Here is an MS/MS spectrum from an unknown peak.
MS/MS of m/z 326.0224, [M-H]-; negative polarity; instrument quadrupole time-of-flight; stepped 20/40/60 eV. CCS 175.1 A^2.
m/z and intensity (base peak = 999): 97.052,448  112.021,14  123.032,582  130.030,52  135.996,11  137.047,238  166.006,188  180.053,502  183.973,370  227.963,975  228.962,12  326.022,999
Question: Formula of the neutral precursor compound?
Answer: C12H11Cl2N5O2
Question: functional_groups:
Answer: amide; benzene ring; aryl chloride
Question: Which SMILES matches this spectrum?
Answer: Cc1nc(NC(=O)CNC(=O)c2ccc(Cl)cc2Cl)n[nH]1
